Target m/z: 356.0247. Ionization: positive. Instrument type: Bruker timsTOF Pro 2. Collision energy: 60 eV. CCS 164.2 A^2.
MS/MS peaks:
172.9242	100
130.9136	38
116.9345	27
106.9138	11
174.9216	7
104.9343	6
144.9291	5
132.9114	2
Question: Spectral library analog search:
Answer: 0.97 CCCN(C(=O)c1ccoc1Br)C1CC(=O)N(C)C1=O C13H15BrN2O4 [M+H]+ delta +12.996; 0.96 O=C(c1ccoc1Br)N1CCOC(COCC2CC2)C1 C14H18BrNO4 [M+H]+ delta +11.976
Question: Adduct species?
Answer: [M+H]+
Question: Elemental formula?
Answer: C13H14BrN3O4
Question: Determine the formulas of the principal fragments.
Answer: 172.9242 C5H2BrO2+; 144.9291 C4H2BrO+; 116.9345 C3H2Br+
Question: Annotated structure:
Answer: Cc1nnc(C2CN(C(=O)c3ccoc3Br)CC(C)O2)o1
